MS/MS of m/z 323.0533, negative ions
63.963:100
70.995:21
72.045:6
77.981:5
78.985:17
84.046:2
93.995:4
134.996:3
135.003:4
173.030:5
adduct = [M-H]-
neutral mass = 324.0602
formula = C14H16N2O3S2
precursor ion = C14H15N2O3S2-
rdbe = 8
smiles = S(=O)(=O)(CC(=O)NC)Cc1sc(-c2ccccc2)nc1C
instrument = Bruker timsTOF Pro 2
collision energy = 60 eV
ccs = 175.1
